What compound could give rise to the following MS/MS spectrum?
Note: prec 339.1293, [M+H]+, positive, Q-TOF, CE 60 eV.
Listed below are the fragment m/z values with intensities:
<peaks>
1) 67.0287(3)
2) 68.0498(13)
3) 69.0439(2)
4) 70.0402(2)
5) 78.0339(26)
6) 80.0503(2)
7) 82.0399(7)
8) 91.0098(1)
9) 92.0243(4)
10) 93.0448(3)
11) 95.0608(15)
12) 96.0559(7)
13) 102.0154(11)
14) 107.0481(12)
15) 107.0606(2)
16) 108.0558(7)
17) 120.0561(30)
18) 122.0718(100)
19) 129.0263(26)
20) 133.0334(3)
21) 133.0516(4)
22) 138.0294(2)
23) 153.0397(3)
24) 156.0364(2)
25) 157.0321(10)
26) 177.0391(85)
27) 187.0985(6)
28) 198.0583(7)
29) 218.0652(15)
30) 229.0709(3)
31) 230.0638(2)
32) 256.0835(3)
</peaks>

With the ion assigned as [M+H]+, the free molecule has mass 339.1293 - 1.0073 = 338.1220.
Against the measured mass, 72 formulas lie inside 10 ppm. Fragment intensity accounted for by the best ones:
C12H20F2N4O3S -1.2 ppm, 100%
C13H13F3N8 +1.5 ppm, 100%
C10H14F4N8O -1.9 ppm, 100%
C20H16F2N2O -3.1 ppm, 100%
C12H17F3N4O4 +5.4 ppm, 99%
Parsimony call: C13H13F3N8 (+1.5 ppm, RDBE 10) beats C10H14F4N8O, which covers the fragments equally but needs more heteroatom kinds.
Proposed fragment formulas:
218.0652 C7H7F3N5+, loss of C6H7N3
122.0718 C6H8N3+, loss of C7H6F3N5
120.0561 C6H6N3+, loss of C7H8F3N5
95.0608 C5H7N2+, loss of C8H7F3N6
68.0498 C4H6N+, loss of C9H8F3N7
Assign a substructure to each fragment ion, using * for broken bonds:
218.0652 *Nc1cc(C)nc2nc(C(F)(F)F)nn12
122.0718 *C1CCc2ncnn2C1
120.0561 *C1CCc2ncnn2C1
With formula C13H13F3N8, the structure that explains the spectrum is Cc1cc(NC2CCc3ncnn3C2)n2nc(C(F)(F)F)nc2n1.
